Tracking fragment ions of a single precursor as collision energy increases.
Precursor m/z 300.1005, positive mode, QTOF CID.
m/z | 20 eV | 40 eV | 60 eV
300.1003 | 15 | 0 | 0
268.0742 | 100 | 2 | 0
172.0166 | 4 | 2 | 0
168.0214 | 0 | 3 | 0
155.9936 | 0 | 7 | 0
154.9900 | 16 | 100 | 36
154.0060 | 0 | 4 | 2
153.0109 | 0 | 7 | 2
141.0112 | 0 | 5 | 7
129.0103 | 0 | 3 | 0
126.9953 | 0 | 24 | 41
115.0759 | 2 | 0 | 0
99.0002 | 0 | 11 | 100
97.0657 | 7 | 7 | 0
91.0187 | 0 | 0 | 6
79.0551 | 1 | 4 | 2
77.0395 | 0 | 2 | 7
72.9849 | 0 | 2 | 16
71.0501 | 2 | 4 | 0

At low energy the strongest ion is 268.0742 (C13H15ClNO3+), but at high energy 99.0002 (C5H4Cl+) outgrows it.
{"adduct": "[M+H]+", "fragments": "268.0742 C13H15ClNO3+, 154.9900 C7H4ClO2+, 126.9953 C6H4ClO+, 99.0002 C5H4Cl+", "formula": "C14H18ClNO4", "smiles": "c1(C(=O)NC(COC)C2CCCO2)ccc(Cl)c(O)c1"}
